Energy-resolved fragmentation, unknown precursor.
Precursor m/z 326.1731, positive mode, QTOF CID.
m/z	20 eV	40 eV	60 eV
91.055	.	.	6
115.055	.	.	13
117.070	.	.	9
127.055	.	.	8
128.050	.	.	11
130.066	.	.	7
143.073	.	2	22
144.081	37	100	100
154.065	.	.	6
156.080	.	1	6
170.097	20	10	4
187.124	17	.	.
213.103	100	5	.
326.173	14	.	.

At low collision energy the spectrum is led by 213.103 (C13H13N2O+); at high energy, 144.081 (C10H10N+) takes over.
ADDUCT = [M+H]+
FORMULA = C16H19N7O
SMILES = c12ccccc1cc1n2CCCN(C(=O)NCc2nnn(C)n2)C1
